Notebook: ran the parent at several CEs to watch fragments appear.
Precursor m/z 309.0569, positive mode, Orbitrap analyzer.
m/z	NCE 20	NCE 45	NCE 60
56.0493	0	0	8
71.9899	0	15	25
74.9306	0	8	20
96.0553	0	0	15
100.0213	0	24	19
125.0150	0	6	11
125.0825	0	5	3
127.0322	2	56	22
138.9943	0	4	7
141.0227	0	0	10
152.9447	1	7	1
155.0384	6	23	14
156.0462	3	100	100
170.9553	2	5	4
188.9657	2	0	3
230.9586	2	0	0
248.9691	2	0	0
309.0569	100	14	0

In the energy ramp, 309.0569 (C13H14ClN4OS+) starts as the base peak and 156.0462 (C5H8N4S+) ends as it.
Ionization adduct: [M+H]+
Exercise: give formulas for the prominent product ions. 156.0462 C5H8N4S+, 155.0384 C5H7N4S+, 125.0150 C7H6Cl+, 96.0553 C4H6N3+, 71.9899 C2H2NS+
State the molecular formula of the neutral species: C13H13ClN4OS
Deduced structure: O=C(CSC1=NNC2=NCCCN21)c1ccc(Cl)cc1
